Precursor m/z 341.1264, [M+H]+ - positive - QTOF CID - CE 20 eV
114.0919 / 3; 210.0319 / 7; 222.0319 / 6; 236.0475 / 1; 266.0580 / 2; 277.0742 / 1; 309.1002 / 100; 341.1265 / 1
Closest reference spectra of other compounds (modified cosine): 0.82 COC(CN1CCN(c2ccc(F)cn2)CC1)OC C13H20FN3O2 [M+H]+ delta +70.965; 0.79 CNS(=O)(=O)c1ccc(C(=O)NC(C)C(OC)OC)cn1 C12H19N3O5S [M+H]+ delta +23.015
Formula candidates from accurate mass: C12H19F3N4O2S (+3.1 ppm), C17H16N4O4 (+5.8 ppm), C15H16N8S (-8.1 ppm), C11H18F6N2O3 (-8.9 ppm), C19H23Cl2F (+8.9 ppm); 71 CHNOPSFCl formulas within 10 ppm
Formula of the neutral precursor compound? C12H19F3N4O2S
What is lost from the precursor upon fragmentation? CH4O (methanol) to 309.1002
Any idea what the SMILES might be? COC(CN1CCCN(c2nnc(C(F)(F)F)s2)CC1)OC
